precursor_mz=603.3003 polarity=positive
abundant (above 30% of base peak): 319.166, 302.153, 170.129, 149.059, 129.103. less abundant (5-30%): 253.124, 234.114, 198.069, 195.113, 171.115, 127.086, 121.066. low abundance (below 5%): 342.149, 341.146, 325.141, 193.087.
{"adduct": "[2M+H]+", "formula": "C13H23N3O3S", "fragments": "302.153 C13H24N3O3S+, 198.069 C8H12N3OS+, 170.129 C8H16N3O+, 129.103 C6H13N2O+, 127.086 C6H11N2O+, 121.066 C8H9O+", "rdbe": "4", "groups": "sulfonamide; urea; piperidine", "smiles": "CC1(CS(=O)(=O)N2CCCC(N3CCNC3=O)C2)CC1", "instrument": "Bruker timsTOF Pro 2", "collision_energy": "20/40/60 eV combined", "ccs": "243.9"}
